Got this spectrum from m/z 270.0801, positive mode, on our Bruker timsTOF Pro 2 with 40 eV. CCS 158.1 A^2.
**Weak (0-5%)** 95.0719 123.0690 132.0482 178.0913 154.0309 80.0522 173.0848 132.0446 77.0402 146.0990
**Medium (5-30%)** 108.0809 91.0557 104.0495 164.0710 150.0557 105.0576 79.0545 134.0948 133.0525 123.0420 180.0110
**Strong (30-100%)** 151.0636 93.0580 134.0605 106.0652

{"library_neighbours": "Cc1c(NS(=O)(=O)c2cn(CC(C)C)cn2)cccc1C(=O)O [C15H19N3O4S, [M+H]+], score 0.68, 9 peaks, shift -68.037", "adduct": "[M+H]+", "neutral_mass": "269.0722", "candidate_formulas": "C12H15NO4S (+2.4 ppm), C13H11N5S (-2.6 ppm), C11H18Cl2FNO (-7.9 ppm); 22 CHNOPSFCl formulas within 10 ppm", "formula": "C12H15NO4S", "precursor_ion": "C12H16NO4S+", "fragments": "151.0636 C8H9NO2+, 150.0557 C8H8NO2+, 134.0605 C8H8NO+, 108.0809 C7H10N+, 106.0652 C7H8N+, 104.0495 C7H6N+, 93.0580 C6H7N+, 91.0557 C7H7+", "smiles": "C=CCCS(=O)(=O)Nc1cc(C)cc(C(=O)O)c1"}
